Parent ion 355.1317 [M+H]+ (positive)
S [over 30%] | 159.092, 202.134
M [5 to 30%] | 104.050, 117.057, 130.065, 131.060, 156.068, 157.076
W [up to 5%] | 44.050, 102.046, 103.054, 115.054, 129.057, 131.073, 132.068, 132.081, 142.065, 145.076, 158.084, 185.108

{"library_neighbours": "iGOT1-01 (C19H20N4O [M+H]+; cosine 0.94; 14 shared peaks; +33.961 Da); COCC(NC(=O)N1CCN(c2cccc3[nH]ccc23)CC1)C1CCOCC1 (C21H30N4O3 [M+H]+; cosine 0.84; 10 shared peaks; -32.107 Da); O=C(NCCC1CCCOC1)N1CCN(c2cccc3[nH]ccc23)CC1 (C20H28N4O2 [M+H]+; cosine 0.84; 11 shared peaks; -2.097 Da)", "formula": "C19H19ClN4O", "groups": "aniline nitrogen; urea; benzene ring; indole; piperazine; aryl chloride", "smiles": "O=C(Nc1ccc(Cl)cc1)N1CCN(c2cccc3[nH]ccc23)CC1", "instrument": "Orbitrap ID-X, MSn scans merged into one pseudo-MS2", "collision_energy": "merged NCE 15/20/40/60"}
